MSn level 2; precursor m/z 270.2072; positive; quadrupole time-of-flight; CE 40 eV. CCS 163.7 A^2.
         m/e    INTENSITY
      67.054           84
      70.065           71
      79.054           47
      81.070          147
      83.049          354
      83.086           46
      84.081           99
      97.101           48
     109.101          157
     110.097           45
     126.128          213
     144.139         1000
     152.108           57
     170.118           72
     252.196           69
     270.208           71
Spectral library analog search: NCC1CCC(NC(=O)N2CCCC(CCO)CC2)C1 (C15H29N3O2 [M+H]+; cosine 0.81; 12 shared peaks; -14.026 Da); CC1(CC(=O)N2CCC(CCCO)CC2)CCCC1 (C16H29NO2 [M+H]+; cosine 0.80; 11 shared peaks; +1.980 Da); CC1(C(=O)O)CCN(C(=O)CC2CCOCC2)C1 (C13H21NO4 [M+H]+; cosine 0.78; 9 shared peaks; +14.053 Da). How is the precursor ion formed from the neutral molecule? [M+H]+. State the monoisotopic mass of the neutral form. 269.1991. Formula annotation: C15H27NO3. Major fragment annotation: 170.118 C9H16NO2+, 144.139 C8H18NO+, 126.128 C8H16N+, 109.101 C8H13+, 84.081 C5H10N+, 83.049 C5H7O+, 81.070 C6H9+, 67.054 C5H7+. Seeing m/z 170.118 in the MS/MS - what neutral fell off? C6H12O. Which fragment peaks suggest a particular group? 70.065 = pyrrolinium (proline/pyrrolidine immonium). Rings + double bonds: 3. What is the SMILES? CC(C)C1(CO)CCN(C(=O)CC2CCOCC2)C1.
